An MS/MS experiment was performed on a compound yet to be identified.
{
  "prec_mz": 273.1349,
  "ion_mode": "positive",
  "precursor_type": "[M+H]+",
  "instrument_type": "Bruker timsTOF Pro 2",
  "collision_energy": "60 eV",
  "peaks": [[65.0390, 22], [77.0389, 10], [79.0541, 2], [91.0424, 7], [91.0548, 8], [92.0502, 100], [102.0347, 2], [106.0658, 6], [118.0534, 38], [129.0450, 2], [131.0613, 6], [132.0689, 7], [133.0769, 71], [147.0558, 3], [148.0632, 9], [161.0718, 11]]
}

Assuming [M+H]+, subtracting the adduct gives 273.1349 - 1.0073 = 272.1276 Da for the neutral.
21 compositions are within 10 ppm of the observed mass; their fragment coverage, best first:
C14H16N4O2 +1.1 ppm, 96%
C9H17ClN8 +4.2 ppm, 92%
C11H17FN4O3 -3.1 ppm, 89%
Fragment-based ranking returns C14H16N4O2; error = +1.1 ppm, RDBE = 9.
The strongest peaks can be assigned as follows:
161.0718 C9H9N2O+, loss of C5H8N2O
148.0632 C8H8N2O+, loss of C6H9N2O
133.0769 C8H9N2+, loss of C6H8N2O2
132.0689 C8H8N2+, loss of C6H9N2O2
131.0613 C8H7N2+, loss of C6H10N2O2
118.0534 C7H6N2+, loss of C7H11N2O2
77.0389 C6H5+, loss of C8H12N4O2; phenyl
Rough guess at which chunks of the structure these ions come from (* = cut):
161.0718 *Cn1c(=O)n(C)c2ccccc21
148.0632 *n1c(=O)n(C)c2ccccc21
The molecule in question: 1-methyl-3-{[5-(propan-2-yl)-1,2,4-oxadiazol-3-yl]methyl}-2,3-dihydro-1H-1,3-benzodiazol-2-one (C14H16N4O2), SMILES CC(C)c1nc(Cn2c(=O)n(C)c3ccccc32)no1.
